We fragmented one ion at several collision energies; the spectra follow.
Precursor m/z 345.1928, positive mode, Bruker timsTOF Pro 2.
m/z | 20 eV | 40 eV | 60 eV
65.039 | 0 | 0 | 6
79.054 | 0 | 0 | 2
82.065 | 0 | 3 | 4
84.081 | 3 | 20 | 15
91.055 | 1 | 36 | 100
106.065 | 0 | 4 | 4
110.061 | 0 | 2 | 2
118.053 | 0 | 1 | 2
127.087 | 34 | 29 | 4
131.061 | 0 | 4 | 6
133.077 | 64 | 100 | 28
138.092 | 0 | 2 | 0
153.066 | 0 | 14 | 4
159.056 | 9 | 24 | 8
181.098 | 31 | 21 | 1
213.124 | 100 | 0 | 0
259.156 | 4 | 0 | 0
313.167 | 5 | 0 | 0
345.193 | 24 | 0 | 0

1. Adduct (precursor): [M+H]+
2. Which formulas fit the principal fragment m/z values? 159.056 C9H7N2O+; 133.077 C8H9N2+; 127.087 C6H11N2O+; 91.055 C7H7+; 84.081 C5H10N+
3. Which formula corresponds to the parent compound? C18H24N4O3
4. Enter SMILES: COCCC(=O)N1CCC(Nc2nc(-c3ccc(C)cc3)no2)CC1
